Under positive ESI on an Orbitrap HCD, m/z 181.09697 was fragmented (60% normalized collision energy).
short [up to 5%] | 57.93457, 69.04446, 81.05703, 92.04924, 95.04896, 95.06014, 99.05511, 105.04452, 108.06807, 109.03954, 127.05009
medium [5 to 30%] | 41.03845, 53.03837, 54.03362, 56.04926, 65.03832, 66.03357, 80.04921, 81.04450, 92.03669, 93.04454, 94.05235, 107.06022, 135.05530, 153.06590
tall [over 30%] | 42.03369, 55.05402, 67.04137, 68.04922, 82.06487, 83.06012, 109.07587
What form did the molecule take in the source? [M+H]+
Best-fit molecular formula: C9H12N2O2
Structure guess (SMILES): Cn1ncc(C2CCC2)c1C(=O)O
Identify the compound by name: 4-cyclobutyl-1-methyl-1H-pyrazole-5-carboxylic acid
